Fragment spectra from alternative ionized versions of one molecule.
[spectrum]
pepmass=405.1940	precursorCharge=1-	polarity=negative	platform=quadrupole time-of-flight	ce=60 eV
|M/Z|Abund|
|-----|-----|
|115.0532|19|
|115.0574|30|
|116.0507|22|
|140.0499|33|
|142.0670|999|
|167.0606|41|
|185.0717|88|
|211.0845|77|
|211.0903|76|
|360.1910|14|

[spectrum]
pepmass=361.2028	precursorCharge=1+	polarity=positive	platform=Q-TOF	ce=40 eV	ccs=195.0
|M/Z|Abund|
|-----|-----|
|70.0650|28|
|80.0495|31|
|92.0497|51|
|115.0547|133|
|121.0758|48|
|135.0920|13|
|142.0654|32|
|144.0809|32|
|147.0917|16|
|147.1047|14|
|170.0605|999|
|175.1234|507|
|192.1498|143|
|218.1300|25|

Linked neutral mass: 360.1958 from 405.1940 as [M+HCOO]-, 360.1955 from 361.2028 as [M+H]+
Q: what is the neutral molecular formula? C22H24N4O
Which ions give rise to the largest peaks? from the [M+HCOO]- precursor, 211.0903 C13H11N2O-, 142.0670 C10H8N-
Q: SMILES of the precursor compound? O=C(NC1CCN(Cc2ccncc2)CC1)c1ccc(-c2ccccc2)[nH]1
What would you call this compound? 5-phenyl-N-{1-[(pyridin-4-yl)methyl]piperidin-4-yl}-1H-pyrrole-2-carboxamide
